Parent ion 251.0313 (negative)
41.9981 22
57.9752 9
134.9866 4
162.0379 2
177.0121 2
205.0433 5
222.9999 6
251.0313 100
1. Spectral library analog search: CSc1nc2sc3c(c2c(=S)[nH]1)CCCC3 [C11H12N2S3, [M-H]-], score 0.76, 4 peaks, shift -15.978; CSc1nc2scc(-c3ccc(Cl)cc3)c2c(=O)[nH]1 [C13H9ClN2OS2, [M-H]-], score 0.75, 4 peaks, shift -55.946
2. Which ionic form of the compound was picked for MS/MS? [M-H]-
3. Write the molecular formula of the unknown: C11H12N2OS2
4. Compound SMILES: C1CCc2sc3nc(SC)[nH]c(=O)c3c2C1
5. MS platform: Orbitrap ID-X
6. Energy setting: NCE 20/45/60 merged
